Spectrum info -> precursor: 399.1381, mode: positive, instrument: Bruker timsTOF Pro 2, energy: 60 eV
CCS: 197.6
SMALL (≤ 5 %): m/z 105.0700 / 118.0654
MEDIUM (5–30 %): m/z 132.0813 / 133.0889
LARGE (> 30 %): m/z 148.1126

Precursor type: [M+H]+. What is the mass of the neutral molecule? 398.1300. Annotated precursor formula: C21H23N2O4S+. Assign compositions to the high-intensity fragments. 148.1126 C10H14N+, 133.0889 C9H11N+, 132.0813 C9H10N+. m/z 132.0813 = C9H10N+. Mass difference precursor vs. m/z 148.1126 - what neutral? C11H9NO4S. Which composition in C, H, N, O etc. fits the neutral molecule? C21H22N2O4S. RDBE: 12. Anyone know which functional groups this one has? aniline nitrogen; sulfonamide; benzene ring; piperazine. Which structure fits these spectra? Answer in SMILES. Cc1ccc(N2CCN(S(=O)(=O)c3ccc4oc(=O)ccc4c3)CC2)c(C)c1.
